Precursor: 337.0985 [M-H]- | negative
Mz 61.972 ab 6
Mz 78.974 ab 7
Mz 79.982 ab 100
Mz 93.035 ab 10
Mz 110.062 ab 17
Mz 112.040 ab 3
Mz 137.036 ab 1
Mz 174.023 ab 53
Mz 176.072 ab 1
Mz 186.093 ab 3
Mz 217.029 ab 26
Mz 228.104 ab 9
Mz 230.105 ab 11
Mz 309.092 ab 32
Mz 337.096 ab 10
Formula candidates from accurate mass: C12H12F2N8O2 (+1.9 ppm), C11H16F6N2O3 (-2.2 ppm), C14H18N4O4S (+2.7 ppm), C15H19FN4S2 (+6.7 ppm), C8H18ClF3N6O3 (-6.9 ppm); 83 CHNOPSFCl formulas within 10 ppm. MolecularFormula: C14H18N4O4S. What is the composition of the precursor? C14H17N4O4S-. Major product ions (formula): 309.092 C14H17N2O4S-, 174.023 C6H8NO3S-, 79.982 H2NO2S-. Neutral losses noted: N2 (nitrogen) to 309.092. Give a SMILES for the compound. C#CCCC1(CCNC(=O)c2c(C)oc(C)c2S(N)(=O)=O)N=N1. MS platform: Bruker timsTOF Pro 2. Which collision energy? 20 eV. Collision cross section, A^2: 175.8.
